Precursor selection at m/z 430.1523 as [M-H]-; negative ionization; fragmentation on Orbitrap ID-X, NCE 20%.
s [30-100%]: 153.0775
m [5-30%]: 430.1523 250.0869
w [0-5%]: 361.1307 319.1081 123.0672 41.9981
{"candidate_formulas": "C23H21N5O4 (+0.5 ppm), C15H31ClN3O7P (+1.8 ppm), C14H30ClN5O6S (-2.2 ppm); 84 CHNOPSFCl formulas within 5 ppm", "formula": "C23H21N5O4", "fragments": "319.1081 C19H15N2O3-; 250.0869 C16H12NO2-; 153.0775 C6H9N4O-", "diagnostic_ions": "41.9981 = cyanate", "rdbe": "16", "smiles": "COC(=O)c1cccc(C#Cc2cccc(NC(=O)N3CCn4nnc(CO)c4C3)c2)c1"}
